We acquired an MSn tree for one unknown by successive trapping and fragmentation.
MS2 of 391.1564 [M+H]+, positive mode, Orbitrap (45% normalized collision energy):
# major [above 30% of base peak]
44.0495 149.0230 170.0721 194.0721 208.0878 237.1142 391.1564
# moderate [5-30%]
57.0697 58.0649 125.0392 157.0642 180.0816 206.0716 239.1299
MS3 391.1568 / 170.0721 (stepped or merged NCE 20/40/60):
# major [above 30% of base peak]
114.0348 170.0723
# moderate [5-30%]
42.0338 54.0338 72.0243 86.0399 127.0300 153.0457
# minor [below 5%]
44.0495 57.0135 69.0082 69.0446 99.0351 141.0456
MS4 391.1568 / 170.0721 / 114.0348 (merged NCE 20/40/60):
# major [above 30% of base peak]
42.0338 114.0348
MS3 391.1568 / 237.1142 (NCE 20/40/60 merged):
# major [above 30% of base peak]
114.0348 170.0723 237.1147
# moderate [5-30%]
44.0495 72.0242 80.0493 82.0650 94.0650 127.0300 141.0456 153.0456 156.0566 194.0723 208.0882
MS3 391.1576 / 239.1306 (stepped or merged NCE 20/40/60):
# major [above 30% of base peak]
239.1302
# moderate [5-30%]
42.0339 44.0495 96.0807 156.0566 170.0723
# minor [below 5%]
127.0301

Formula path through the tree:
C19H21F2N4O3+, minus C12H12FNO2 gives C7H9FN3O+, minus C2H4N2 gives C5H5FNO+
C19H21F2N4O3+, minus C8H7FO2 gives C11H14FN4O+
C19H21F2N4O3+, minus C8H5FO2 gives C11H16FN4O+
Formula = C19H20F2N4O3
Smiles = Cc1nc(N2CC3CN(C(=O)COc4ccccc4F)CC3C2)[nH]c(=O)c1F
